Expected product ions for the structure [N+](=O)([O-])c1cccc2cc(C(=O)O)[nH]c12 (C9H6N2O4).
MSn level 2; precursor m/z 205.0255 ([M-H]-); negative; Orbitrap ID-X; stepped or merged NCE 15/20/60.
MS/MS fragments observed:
45.993:11 [NO2-]
114.035:12 [C8H4N-]
115.042:5 [C8H5N-]
131.037:13 [C8H5NO-]
161.036:100 [C8H5N2O2-]
205.025:6 [C9H5N2O4-]
